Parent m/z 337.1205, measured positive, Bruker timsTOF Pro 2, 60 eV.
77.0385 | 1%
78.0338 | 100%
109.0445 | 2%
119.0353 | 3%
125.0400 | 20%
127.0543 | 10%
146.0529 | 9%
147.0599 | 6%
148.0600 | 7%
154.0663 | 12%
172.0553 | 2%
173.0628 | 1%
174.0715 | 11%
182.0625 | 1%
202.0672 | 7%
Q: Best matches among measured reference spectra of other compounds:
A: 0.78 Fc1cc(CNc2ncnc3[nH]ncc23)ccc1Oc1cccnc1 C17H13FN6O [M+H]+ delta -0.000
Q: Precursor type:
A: [M+H]+
Q: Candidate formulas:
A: C13H18F2N2O6 (-0.2 ppm), C17H13FN6O (-0.8 ppm), C16H26ClFS2 (-4.8 ppm); 77 CHNOPSFCl formulas within 10 ppm
Q: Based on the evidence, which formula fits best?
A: C17H13FN6O
Q: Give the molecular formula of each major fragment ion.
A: 174.0715 C11H9FN+; 125.0400 C7H6FO+; 78.0338 C5H4N+
Q: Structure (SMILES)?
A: Fc1cc(CNc2ncnc3nc[nH]c23)ccc1Oc1cccnc1
